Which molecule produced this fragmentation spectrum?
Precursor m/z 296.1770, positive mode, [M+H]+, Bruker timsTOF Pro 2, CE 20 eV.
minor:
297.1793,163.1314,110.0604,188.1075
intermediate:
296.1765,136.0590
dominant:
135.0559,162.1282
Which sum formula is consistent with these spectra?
C18H21N3O
Structure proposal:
Cc1cc(C)c2c(c1)CCN(C(=O)Nc1ccnc(C)c1)C2
